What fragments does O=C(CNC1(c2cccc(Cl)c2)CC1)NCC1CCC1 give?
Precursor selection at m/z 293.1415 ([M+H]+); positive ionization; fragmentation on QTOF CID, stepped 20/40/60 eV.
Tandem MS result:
strong (>30%): 116.0626 125.0161 180.0581 293.1420
medium (5-30%): 89.0390 115.0549 144.0815 145.0890 151.0305 152.0284
weak (<5%): 86.0966 99.0006 208.0524
CCS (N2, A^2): 178.3
